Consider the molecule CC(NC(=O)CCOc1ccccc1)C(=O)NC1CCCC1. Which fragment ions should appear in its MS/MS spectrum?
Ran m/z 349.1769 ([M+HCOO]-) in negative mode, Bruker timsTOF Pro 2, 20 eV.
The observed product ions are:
m/z 303.1714[85]; 209.1298[999]; 93.0347[202].
CCS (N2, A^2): 186.4
